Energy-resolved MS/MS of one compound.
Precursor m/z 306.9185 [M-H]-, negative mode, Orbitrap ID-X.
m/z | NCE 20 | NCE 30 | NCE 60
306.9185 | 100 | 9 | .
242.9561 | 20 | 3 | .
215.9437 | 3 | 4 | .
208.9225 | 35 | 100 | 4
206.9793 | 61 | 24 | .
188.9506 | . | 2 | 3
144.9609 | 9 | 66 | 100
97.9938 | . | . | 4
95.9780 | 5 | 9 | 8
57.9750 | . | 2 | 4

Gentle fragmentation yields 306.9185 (C9H5Cl2N2O2S2-) as the main ion, while stronger fragmentation makes 144.9609 (C6H3Cl2-) the main ion.
1. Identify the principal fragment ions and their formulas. 208.9225 C6H3Cl2O2S-, 144.9609 C6H3Cl2-
2. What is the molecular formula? C9H6Cl2N2O2S2
3. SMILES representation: O=S(=O)(Nc1nccs1)c1cc(Cl)ccc1Cl
4. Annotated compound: 2,5-dichloro-N-(1,3-thiazol-2-yl)benzenesulfonamide
